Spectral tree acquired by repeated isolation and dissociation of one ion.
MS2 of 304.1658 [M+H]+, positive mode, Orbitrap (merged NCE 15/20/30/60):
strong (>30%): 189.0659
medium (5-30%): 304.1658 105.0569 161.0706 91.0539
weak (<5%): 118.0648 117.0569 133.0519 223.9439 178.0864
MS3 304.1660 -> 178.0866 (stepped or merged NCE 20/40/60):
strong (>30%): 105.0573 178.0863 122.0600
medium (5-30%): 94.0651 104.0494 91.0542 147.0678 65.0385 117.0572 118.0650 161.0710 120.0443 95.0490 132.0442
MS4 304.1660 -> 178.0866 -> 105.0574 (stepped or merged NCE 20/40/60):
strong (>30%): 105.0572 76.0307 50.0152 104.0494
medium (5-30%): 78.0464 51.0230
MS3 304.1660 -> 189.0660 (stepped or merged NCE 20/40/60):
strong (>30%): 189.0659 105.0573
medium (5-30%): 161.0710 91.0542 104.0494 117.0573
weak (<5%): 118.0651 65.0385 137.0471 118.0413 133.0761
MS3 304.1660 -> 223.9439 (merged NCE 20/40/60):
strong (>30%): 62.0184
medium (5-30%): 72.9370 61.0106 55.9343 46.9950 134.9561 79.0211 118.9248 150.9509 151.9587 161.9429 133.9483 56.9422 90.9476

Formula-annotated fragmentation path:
C16H22N3O3+ -(C6H10N2O)-> C10H12NO2+ -(C3H5O2)-> C7H7N+
C16H22N3O3+ -(C6H13NO)-> C10H9N2O2+
formula	C16H21N3O3
smiles	CC1CCOCCN1C(=O)c1ccc(N2CCNC2=O)cc1
